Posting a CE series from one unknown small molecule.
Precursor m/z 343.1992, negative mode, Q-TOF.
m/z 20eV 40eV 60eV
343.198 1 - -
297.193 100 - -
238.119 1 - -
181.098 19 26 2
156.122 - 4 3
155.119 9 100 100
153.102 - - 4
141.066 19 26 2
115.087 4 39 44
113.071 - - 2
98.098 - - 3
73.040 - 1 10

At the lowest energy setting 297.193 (C14H25N4O3-) is the base peak; at the highest, 155.119 (C8H15N2O-) is.
ADDUCT: [M+HCOO]-
FRAGMENTS: 297.193 C14H25N4O3-, 181.098 C9H13N2O2-, 155.119 C8H15N2O-, 141.066 C6H9N2O2-, 115.087 C5H11N2O-, 73.040 C2H5N2O-
FORMULA: C14H26N4O3
SMILES: CC(C)NC(=O)CNC(=O)NCC(=O)NC1CCCCC1
